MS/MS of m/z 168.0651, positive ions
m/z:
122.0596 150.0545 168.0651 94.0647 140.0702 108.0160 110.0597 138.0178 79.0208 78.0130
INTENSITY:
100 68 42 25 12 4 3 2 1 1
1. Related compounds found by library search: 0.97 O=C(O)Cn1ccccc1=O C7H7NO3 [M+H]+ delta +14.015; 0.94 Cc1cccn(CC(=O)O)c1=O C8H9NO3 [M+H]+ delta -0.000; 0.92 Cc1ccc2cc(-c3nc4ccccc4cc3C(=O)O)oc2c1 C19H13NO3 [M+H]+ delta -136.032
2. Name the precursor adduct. [M+H]+
3. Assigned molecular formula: C8H9NO3
4. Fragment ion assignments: 150.0545 C8H8NO2+; 122.0596 C7H8NO+; 94.0647 C6H8N+
5. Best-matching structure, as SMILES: O=C(O)Cn1ccc(C)cc1=O
6. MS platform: Orbitrap ID-X
7. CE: NCE 20
